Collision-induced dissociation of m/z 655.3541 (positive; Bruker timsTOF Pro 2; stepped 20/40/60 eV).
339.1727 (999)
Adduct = [2M+Na]+
Formula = C15H28N2O3S
